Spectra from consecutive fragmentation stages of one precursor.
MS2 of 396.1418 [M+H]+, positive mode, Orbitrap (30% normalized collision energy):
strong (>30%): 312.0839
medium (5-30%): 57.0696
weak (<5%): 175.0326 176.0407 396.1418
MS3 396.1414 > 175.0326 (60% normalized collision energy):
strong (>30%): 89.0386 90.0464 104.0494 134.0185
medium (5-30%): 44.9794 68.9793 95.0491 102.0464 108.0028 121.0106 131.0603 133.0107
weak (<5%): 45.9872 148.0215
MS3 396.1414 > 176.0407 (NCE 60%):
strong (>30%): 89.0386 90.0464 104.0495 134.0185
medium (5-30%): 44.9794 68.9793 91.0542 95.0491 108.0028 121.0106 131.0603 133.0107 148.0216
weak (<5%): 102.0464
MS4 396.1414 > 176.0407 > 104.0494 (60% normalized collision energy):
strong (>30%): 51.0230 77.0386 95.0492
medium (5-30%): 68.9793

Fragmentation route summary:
C18H26N3O3S2+ -(C9H19NO3S)-> C9H7N2S+
C18H26N3O3S2+ -(C9H18NO3S)-> C9H8N2S+
What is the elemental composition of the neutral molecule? C18H25N3O3S2. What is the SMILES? O=S(=O)(c1ccc(-c2csc(NC(=O)C(C)CC)n2)cc1)N(CC)CC. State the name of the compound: FASN-IN-1.
